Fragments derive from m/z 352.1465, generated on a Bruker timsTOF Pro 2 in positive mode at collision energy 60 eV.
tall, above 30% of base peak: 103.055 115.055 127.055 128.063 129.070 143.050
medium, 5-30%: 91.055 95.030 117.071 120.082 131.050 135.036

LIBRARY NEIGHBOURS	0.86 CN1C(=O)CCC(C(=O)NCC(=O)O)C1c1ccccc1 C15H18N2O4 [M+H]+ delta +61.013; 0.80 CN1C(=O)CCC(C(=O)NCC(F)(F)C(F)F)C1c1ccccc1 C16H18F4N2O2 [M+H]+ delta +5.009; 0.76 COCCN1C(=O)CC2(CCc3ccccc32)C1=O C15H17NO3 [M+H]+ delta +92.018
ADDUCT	[M+H]+
FORMULA	C20H18FN3O2
NAME	5-[3-(4-fluorophenyl)-1,2,4-oxadiazol-5-yl]-1-methyl-6-phenylpiperidin-2-one
SMILES	CN1C(=O)CCC(c2nc(-c3ccc(F)cc3)no2)C1c1ccccc1
